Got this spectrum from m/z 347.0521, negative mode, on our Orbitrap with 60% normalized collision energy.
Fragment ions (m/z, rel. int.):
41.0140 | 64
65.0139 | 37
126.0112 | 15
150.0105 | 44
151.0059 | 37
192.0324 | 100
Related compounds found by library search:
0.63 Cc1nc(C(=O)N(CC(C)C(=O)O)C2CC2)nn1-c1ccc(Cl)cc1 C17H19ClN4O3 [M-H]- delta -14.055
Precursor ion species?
[M-H]-
exact_mass_neutral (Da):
348.0589
What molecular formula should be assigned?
C16H11ClF2N4O
The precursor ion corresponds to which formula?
C16H10ClF2N4O-
Proposed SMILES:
n1(-c2cccc(Cl)c2)nc(C(=O)Nc2cc(F)cc(F)c2)nc1C
